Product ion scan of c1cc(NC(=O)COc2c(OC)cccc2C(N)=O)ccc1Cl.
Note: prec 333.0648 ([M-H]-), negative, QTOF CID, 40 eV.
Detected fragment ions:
{"m_z": [108.0217, 151.0275, 166.0507, 216.0223, 217.0299, 232.0538, 242.0254, 260.0361], "i": [56, 488, 120, 191, 999, 66, 82, 229]}
Collision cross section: 177.1
